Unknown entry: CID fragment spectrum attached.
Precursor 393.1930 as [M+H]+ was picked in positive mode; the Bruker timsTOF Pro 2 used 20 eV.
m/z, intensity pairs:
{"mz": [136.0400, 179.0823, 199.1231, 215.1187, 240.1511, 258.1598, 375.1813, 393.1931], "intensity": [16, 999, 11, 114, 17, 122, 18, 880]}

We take [M+H]+, so the intact neutral weighs 393.1930 - 1.0073 = 392.1857 Da.
91 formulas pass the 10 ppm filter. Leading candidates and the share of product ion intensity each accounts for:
C15H24N10OS +0.5 ppm, 100%
C19H25FN4O4 -0.7 ppm, 100%
C20H29N2O4P -2.0 ppm, 100%
C22H24N4O3 +2.3 ppm, 100%
C21H29ClN2O3 -2.4 ppm, 100%
Result: C22H24N4O3 (+2.3 ppm, RDBE 13). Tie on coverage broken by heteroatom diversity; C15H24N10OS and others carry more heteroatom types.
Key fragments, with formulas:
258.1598 C15H20N3O+, loss of C7H5NO2
215.1187 C13H15N2O+, loss of C9H10N2O2
179.0823 C9H11N2O2+, loss of C13H14N2O
Which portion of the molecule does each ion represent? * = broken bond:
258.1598 *N1CCOCC1c1c(C)nn(-c2ccccc2)c1C
215.1187 *OCC(*)c1c(C)nn(-c2ccccc2)c1C
179.0823 *CCN(*)C(=O)c1c[nH]c(C)cc1=O
ID: Cc1cc(=O)c(C(=O)N2CCOCC2c2c(C)nn(-c3ccccc3)c2C)c[nH]1  FORMULA: C22H24N4O3
